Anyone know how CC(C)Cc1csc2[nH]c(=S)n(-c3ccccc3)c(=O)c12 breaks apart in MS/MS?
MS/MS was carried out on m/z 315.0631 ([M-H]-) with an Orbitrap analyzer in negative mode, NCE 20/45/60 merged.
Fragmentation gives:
315.063 1.00 | 196.026 0.30 | 109.011 0.27 | 181.002 0.26 | 152.971 0.22 | 57.975 0.16 | 179.994 0.09 | 255.096 0.06 | 300.040 0.05 | 179.064 0.04 | 299.030 0.04 | 239.064 0.03 | 148.022 0.02 | 287.068 0.02
